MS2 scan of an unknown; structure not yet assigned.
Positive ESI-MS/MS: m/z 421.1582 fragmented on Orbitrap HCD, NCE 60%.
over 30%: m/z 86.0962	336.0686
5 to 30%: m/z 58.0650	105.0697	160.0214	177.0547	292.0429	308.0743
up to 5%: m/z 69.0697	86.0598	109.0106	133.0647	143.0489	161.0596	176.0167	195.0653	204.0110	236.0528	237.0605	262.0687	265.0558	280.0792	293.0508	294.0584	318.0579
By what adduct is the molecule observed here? [M+H]+
What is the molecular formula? C24H24N2O3S
Output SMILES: CCc1cc2c(=O)c(-c3nc4ccccc4s3)coc2c(CN2CCCCC2)c1O
Known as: SZL P1-41
